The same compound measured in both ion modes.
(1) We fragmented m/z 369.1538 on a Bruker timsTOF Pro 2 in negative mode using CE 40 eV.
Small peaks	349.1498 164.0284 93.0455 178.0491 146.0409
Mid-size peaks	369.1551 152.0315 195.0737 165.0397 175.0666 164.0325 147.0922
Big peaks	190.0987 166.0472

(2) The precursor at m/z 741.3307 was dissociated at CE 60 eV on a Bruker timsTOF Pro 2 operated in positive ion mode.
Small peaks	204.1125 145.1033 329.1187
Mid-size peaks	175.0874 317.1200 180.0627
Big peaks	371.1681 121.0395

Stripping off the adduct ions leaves 370.1611 from 369.1538 as [M-H]-; 370.1617 from 741.3307 as [2M+H]+.
Write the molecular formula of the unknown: C20H20F2N4O
Peak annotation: from the [2M+H]+ precursor, 371.1681 C20H21F2N4O+, 317.1200 C19H14FN4+, 121.0395 C6H5N2O+
Propose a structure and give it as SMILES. Fc1cc(F)cc2[nH]cc(CCNC(=O)c3ccc(NCC4CC4)nc3)c12
